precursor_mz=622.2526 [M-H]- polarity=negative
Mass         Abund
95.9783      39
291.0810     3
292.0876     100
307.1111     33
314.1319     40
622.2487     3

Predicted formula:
C32H41N5O4S2
Report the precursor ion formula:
C32H40N5O4S2-
Which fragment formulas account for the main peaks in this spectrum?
307.1111 C15H19N2O3S-; 291.0810 C14H15N2O3S-; 95.9783 C3N2S-
Calc. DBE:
15
What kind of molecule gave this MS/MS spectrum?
Toluenes
Candidate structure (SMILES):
COc1cc(C)c(Sc2cnc(NC(=O)c3ccc(CNC(C)C(C)(C)C)cc3)s2)cc1C(=O)N1CCN(C(C)=O)CC1
Instrument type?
Orbitrap ID-X
Collision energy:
NCE 45
